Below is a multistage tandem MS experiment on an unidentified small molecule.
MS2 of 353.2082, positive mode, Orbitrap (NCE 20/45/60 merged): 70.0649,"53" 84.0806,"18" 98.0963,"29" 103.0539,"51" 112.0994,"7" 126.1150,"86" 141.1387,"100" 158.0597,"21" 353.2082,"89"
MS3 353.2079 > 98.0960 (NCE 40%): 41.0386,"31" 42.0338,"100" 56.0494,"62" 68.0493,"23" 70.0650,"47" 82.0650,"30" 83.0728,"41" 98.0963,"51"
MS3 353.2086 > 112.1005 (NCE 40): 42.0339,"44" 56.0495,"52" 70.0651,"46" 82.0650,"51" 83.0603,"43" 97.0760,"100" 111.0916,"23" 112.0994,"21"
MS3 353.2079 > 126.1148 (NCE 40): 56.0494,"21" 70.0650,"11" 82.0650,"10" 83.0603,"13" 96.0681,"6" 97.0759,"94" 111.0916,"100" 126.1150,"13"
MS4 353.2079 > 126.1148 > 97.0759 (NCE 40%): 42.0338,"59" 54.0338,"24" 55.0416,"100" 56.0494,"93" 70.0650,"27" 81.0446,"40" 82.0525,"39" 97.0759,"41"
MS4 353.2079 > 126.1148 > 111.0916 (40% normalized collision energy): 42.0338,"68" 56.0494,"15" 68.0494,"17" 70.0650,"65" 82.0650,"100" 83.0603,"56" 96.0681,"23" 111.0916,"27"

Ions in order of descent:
C19H25N6O+ -(C13H13N5O)-> C6H12N+
C19H25N6O+ -(C13H13N4O)-> C6H12N2+
C19H25N6O+ -(C12H11N4O)-> C7H14N2+ -(C2H5)-> C5H9N2+
C19H25N6O+ -(C12H11N4O)-> C7H14N2+ -(CH3)-> C6H11N2+
{"adduct": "[M+H]+", "formula": "C19H24N6O", "smiles": "CCN1CCN(Cc2nc3c(cnn3-c3ccccc3)c(=O)[nH]2)CC1C"}
